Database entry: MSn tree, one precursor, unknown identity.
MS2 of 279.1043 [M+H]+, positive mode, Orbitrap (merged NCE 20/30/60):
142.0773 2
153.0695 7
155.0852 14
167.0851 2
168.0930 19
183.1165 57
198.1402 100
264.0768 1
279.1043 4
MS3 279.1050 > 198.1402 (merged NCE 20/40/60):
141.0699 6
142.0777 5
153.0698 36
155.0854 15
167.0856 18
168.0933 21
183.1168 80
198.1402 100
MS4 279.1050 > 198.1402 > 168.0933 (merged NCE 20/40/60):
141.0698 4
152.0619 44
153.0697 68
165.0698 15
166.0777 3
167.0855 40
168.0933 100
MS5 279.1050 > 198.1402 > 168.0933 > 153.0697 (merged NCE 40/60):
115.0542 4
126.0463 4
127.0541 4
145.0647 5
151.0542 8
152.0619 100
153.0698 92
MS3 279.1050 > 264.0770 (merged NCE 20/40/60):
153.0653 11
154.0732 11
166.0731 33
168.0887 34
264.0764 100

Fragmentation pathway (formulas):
C15H19O3S+ -(HO3S)-> C15H18+ -(C2H6)-> C13H12+ -(CH3)-> C12H9+
Anyone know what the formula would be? C15H18O3S
Is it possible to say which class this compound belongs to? Lipids and lipid-like molecules > Prenol lipids > Sesquiterpenoids
Proposed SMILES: c1(C(C)C)ccc(C)c2c(S(=O)(=O)O)cc(C)c-2c1
Exam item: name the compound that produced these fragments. Gualenic acid
